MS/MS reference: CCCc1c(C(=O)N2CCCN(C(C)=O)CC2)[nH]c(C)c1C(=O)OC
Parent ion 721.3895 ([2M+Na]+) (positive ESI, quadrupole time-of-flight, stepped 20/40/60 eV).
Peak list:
peak 372.190 / 100 = C18H27N3NaO4+
peak 165.101 / 18 = C7H14N2NaO+
peak 149.061 / 10 = C9H9O2+
peak 179.109 / 6
peak 212.141 / 2
